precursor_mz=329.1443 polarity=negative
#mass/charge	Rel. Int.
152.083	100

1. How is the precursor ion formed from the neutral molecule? [M-H]-
2. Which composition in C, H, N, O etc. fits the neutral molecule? C17H22N4OS
3. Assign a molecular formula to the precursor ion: C17H21N4OS-
4. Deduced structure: CC1CCCN1C(=O)Nc1nnc(C(C)(C)c2ccccc2)s1
5. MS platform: Bruker timsTOF Pro 2
6. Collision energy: 60 eV
7. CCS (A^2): 190.3
